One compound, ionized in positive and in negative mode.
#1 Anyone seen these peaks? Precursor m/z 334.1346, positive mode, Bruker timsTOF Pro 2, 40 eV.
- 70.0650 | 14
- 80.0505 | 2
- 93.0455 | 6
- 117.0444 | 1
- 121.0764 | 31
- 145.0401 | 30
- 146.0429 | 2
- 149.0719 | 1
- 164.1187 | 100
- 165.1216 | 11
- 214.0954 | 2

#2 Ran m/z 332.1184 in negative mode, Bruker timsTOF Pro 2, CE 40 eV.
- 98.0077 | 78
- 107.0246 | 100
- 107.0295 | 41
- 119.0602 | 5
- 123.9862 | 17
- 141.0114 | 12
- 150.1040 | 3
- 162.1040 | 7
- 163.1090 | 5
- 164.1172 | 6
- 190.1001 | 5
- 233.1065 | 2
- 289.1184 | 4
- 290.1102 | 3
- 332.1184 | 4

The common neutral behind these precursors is 333.1273 from 334.1346 as [M+H]+; 333.1257 from 332.1184 as [M-H]-.
formula	C15H19N5O2S
fragments	from the [M+H]+ precursor, 164.1187 C9H14N3+; 145.0401 C8H5N2O+; 121.0764 C7H9N2+; 93.0455 C5H5N2+; 70.0650 C4H8N+
smiles	c1(C(N)=O)ccsc1NC(=O)CN1CCC(c2cn[nH]c2)CC1
